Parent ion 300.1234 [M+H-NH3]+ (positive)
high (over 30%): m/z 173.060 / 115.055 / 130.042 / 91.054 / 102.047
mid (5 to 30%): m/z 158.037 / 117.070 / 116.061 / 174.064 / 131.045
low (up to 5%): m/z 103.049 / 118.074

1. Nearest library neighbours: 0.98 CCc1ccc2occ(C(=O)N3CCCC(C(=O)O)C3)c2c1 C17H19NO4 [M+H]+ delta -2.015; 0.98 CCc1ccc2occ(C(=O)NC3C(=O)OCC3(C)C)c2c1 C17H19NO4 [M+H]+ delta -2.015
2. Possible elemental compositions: C9H22ClFN6O3 (+0.2 ppm), C17H20N2O4 (+1.2 ppm), C15H25O5P (-4.1 ppm), C17H21ClN4 (-8.9 ppm), C13H16N8O2 (+9.7 ppm); 46 CHNOPSFCl formulas within 10 ppm
3. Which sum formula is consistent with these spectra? C17H20N2O4
4. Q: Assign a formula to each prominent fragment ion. 173.060 C11H9O2+; 130.042 C9H6O+; 115.055 C9H7+; 102.047 C8H6+; 91.054 C7H7+
5. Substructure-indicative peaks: 91.054 = benzyl/tropylium
6. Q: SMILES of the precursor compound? CCc1ccc2occ(C(=O)N3CCOC(C)C3C(N)=O)c2c1
7. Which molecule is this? (2R,3S)-4-(5-ethyl-1-benzofuran-3-carbonyl)-2-methylmorpholine-3-carboxamide
8. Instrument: Bruker timsTOF Pro 2
9. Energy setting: 60 eV
10. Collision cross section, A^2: 167.7
